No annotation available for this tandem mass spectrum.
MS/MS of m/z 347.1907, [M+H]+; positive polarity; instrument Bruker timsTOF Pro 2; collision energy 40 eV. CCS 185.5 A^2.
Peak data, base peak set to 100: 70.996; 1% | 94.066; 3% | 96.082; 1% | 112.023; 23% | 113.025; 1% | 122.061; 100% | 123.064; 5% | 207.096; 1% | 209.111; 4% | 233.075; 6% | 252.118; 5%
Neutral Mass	346.1827
Precursor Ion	C18H27N4OS+
Fragments	252.118 C12H18N3OS+; 233.075 C12H13N2OS+; 209.111 C11H17N2S+; 122.061 C7H8NO+; 112.023 C5H6NS+
Formula	C18H26N4OS
Rdbe	8
Groups	amide, tertiary amine, piperidine, thiazole
Smiles	Cc1nc(CN2CCC(CNC(=O)c3ccc(C)n3C)CC2)cs1
Name	1,5-dimethyl-N-({1-[(2-methyl-1,3-thiazol-4-yl)methyl]piperidin-4-yl}methyl)-1H-pyrrole-2-carboxamide
